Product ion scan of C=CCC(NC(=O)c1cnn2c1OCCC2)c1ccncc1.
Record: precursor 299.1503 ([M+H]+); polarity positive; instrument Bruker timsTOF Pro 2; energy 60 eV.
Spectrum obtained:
INTENSE (above 30% of base peak):
151.051,123.020,107.061
MODERATE (5-30%):
80.050
